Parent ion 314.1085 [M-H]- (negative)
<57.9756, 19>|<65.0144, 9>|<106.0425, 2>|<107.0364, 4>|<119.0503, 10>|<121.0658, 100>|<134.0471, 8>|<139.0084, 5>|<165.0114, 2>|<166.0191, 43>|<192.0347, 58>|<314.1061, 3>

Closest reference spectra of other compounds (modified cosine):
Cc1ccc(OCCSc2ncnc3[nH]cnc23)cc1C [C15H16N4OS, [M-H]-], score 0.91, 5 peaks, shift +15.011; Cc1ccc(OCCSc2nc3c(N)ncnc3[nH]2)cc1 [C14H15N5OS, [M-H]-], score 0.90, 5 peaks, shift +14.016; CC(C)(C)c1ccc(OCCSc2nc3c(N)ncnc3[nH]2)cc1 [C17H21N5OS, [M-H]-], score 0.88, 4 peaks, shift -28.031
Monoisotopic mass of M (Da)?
315.1154
Formulas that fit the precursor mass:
C16H23Cl2NO (+0.3 ppm), C15H23ClNO2P (+0.9 ppm), C15H17N5OS (+1.3 ppm), C12H18FN5O2S (-2.4 ppm), C14H22ClN3OS (-4.6 ppm); 20 CHNOPSFCl formulas within 5 ppm
What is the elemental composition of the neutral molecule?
C15H17N5OS
Exercise: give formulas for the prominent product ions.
192.0347 C7H6N5S-; 166.0191 C5H4N5S-; 134.0471 C5H4N5-; 121.0658 C8H9O-; 119.0503 C8H7O-
Key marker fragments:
134.0471 = deprotonated adenine
Predicted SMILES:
Cc1ccc(OCCSc2nc3ncnc(N)c3[nH]2)cc1C
Instrument:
Orbitrap ID-X, MSn scans merged into one pseudo-MS2
CE:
stepped or merged NCE 20/30/40/60
